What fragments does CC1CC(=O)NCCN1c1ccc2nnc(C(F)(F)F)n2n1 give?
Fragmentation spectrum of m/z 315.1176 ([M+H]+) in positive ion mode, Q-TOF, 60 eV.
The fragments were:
- +++ 30-100%: 141.027, 169.033, 189.038 [C6H4F3N4+]
- ++ 5-30%: 85.076 [C4H9N2+], 90.015, 93.045 [C5H5N2+], 184.044, 230.067 [C8H7F3N5+]
CCS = 164.9
